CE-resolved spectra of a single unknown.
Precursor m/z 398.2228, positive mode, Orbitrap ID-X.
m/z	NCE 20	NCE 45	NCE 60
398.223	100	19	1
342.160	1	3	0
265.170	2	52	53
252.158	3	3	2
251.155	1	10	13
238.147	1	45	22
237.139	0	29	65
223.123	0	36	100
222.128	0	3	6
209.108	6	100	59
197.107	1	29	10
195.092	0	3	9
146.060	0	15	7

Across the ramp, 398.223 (C26H28N3O+) is the base peak at the low end and 223.123 (C15H15N2+) at the high end.
ADDUCT	[M+H]+
FRAGMENTS	265.170 C18H21N2+, 251.155 C17H19N2+, 238.147 C16H18N2+, 237.139 C16H17N2+, 223.123 C15H15N2+, 209.108 C14H13N2+, 197.107 C13H13N2+, 146.060 C9H8NO+
FORMULA	C26H27N3O
SMILES	CC1(C)CCN(CCOc2ccc3[nH]ccc3c2)c2ccc(-c3cccnc3)cc21
NAME	STAT5-IN-2
